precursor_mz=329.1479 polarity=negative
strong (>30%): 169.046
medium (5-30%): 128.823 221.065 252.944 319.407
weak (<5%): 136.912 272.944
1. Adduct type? [M-H]-
2. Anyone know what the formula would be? C16H21F3N2O2
3. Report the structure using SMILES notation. CC(=O)NC(C)(C(=O)NCC(C)C)c1cccc(C(F)(F)F)c1
4. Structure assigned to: 2-acetamido-N-(2-methylpropyl)-2-[3-(trifluoromethyl)phenyl]propanamide
5. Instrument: Bruker timsTOF Pro 2
6. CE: 40 eV
7. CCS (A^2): 183.0
